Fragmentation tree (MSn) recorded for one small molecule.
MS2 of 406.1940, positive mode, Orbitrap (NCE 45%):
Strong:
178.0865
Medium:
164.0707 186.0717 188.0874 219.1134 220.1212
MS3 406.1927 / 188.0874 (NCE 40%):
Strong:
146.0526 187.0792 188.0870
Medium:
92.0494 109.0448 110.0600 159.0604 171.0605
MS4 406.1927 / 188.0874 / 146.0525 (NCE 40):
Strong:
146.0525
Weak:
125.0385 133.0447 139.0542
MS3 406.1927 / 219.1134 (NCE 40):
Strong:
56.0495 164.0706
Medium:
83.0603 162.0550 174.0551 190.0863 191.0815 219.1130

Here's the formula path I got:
C24H25FN3O2+, minus C12H14N2O2 gives C12H11FN+, minus C2H4N gives C10H7F+
C24H25FN3O2+, minus C12H10FN gives C12H15N2O2+
Adduct	[M+H]+
Formula	C24H24FN3O2
Smiles	Fc1ccc(-c2cncc(CN3CCN(c4cccc5c4OCCO5)CC3)c2)cc1
Name	Adoprazine
